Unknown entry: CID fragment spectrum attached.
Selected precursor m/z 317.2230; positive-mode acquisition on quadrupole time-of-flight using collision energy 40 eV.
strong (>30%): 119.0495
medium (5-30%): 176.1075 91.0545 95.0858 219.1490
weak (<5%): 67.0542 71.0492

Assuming [M+H]+, subtracting the adduct gives 317.2230 - 1.0073 = 316.2157 Da for the neutral.
My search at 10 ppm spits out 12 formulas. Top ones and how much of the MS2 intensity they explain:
C19H28N2O2 +2.0 ppm, 100%
C14H29ClN6 +4.7 ppm, 86%
C14H26F2N6 -9.4 ppm, 79%
Assigned: C19H28N2O2; ppm error +2.0; rings + double bonds 7.
Major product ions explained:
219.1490 C13H19N2O+, loss of C6H10O
176.1075 C11H14NO+, loss of C8H15NO
119.0495 C8H7O+, loss of C11H22N2O
95.0858 C7H11+, loss of C12H18N2O2
91.0545 C7H7+, loss of C12H22N2O2; benzyl/tropylium
Bond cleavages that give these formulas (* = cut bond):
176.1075 *Cc1cccc(C(=O)NCCC)c1
119.0495 *Cc1cccc(C(*)=O)c1
91.0545 *Cc1cccc(*)c1
Record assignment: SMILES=CCCNC(=O)c1cccc(CNC2CCOC3(CCC3)C2)c1; formula=C19H28N2O2
Stereo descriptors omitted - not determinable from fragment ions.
